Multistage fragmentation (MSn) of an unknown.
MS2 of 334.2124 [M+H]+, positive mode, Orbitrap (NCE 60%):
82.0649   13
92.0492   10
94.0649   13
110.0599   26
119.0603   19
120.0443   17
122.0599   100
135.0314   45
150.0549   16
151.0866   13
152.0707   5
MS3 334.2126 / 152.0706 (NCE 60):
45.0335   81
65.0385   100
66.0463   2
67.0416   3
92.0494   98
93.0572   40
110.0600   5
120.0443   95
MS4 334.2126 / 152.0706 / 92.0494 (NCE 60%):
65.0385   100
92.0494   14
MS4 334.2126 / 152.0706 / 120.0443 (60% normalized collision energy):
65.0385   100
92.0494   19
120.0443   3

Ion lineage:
C18H28N3O3+, minus C10H18N2O gives C8H10NO2+, minus C2H4O2 gives C6H6N+
C18H28N3O3+, minus C10H18N2O gives C8H10NO2+, minus CH4O gives C7H6NO+
- Molecular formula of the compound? C18H27N3O3
- Suggested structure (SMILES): COC(=O)C(c1cccnc1)N1CCC(CO)(NCC2CC2)CC1
